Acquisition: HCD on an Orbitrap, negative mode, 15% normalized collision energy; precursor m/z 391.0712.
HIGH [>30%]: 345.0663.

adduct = [M+HCOO]-
neutral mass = 346.0736
formula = C15H14N4O4S
smiles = Cc1noc2ncc(NC(=O)c3cccc(NS(C)(=O)=O)c3)cc12
